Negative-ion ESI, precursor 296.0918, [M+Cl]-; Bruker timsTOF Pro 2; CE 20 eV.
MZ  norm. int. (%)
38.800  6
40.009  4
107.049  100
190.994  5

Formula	C12H15N5O2
Fragments	107.049 C7H7O-
Groups	amide; benzene ring
Smiles	Cc1ccc(OCCNC(=O)Cn2cnnn2)cc1
